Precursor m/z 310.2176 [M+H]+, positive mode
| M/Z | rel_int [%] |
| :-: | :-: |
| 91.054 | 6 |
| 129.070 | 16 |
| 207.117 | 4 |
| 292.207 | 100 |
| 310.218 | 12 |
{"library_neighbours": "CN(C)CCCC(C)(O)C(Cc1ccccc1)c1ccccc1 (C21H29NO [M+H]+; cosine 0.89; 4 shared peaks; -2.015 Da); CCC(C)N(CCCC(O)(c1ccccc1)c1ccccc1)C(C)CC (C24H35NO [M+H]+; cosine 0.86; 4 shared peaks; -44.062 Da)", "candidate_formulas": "C18H28FNO2 (-0.3 ppm), C13H29ClFN5 (+2.5 ppm), C21H27NO (+3.4 ppm); 6 CHNOPSFCl formulas within 5 ppm", "formula": "C21H27NO", "class": "Benzenoids > Benzene and substituted derivatives > Diphenylmethanes", "smiles": "OC(CCCN1CCCCC1)(c1ccccc1)c1ccccc1", "name": "Diphenidol", "instrument": "Orbitrap ID-X", "collision_energy": "NCE 20"}
